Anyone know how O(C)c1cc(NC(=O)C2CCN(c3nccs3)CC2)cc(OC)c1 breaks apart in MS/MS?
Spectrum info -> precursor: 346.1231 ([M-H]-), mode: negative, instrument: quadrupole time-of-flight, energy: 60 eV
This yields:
65.015 40
94.031 325
95.013 119
97.995 553
99.003 147
99.005 36
107.037 60
108.047 63
121.018 86
122.025 359
136.040 119
137.048 999
149.011 728
152.070 35
152.074 37
164.034 183
Ion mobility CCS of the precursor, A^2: 191.2
